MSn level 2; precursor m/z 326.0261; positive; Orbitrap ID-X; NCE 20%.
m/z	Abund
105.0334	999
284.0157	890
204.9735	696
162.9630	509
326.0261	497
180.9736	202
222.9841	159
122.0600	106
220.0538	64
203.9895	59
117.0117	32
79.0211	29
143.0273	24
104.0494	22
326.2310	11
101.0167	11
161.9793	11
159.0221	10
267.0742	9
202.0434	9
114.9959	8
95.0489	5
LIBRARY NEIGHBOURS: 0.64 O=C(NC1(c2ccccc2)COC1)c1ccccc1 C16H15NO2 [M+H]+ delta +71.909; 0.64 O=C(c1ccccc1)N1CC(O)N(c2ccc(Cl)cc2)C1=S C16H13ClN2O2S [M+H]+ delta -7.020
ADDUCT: [M+H]+
NEUTRAL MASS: 325.0191
FORMULA: C12H11N3O4S2
DIAGNOSTIC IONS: 105.0334 = benzoyl
SMILES: CC(=O)Nc1ncc(S(=O)(=O)NC(=O)c2ccccc2)s1
